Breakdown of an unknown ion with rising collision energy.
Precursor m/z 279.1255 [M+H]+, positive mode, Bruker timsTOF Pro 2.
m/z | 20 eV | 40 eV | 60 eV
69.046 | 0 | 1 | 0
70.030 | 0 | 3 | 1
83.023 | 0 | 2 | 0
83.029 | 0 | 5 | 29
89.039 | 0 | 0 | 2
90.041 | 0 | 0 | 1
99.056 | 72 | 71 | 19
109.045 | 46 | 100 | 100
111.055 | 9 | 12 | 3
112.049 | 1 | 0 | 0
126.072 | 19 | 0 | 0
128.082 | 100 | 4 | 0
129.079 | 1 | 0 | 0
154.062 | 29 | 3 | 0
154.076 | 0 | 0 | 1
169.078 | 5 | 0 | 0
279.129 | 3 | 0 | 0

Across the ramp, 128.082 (C5H10N3O+) is the base peak at the low end and 109.045 (C7H6F+) at the high end.
1. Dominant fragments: 154.062 C6H8N3O2+; 128.082 C5H10N3O+; 126.072 C7H9FN+; 111.055 C5H7N2O+; 109.045 C7H6F+; 99.056 C4H7N2O+
2. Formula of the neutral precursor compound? C13H15FN4O2
3. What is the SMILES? Cc1noc(CCNC(=O)NCc2ccccc2F)n1
4. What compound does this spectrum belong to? 1-[(2-fluorophenyl)methyl]-3-[2-(3-methyl-1,2,4-oxadiazol-5-yl)ethyl]urea
